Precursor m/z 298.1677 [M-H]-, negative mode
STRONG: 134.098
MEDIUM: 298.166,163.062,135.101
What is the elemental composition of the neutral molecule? C16H21N5O. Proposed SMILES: C1CCC(NC(=O)Nc2ccccc2C(C)C)c2ncnn21. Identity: 1-[2-(propan-2-yl)phenyl]-3-{5H,6H,7H,8H-[1,2,4]triazolo[1,5-a]pyridin-8-yl}urea. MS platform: Bruker timsTOF Pro 2. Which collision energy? 20 eV. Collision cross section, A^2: 177.8.
